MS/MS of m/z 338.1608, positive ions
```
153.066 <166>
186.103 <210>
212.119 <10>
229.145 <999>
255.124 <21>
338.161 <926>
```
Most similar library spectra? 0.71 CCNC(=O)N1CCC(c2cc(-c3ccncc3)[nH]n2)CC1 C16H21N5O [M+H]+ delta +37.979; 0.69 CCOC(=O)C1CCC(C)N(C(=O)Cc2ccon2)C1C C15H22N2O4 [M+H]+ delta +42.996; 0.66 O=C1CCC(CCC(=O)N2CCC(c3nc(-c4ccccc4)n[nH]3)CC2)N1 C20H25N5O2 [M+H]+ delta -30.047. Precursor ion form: [M+H]+. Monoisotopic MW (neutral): 337.1539. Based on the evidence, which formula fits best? C18H19N5O2. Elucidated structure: Cc1oncc1C(=O)NCCn1nc(-c2ccccn2)cc1C1CC1. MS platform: Orbitrap ID-X. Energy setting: NCE 20%.
